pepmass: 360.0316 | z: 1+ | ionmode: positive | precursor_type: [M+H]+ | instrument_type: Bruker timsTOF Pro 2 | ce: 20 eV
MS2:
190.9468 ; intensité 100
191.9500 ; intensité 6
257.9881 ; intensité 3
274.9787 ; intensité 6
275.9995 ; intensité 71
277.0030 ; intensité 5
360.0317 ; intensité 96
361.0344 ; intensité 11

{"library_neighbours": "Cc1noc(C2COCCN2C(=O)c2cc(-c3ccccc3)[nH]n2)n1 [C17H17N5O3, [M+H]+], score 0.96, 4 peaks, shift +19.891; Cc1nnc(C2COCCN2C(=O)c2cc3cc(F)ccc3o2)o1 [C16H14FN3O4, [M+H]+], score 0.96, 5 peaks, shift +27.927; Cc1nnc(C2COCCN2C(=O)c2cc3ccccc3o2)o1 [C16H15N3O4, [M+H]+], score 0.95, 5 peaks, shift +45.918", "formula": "C14H12Cl2FN3O3", "precursor_ion": "C14H13Cl2FN3O3+", "fragments": "275.9995 C11H9Cl2FNO2+; 190.9468 C7H2Cl2FO+", "smiles": "Cc1nnc(C2CC(O)CN2C(=O)c2cc(F)c(Cl)cc2Cl)o1"}
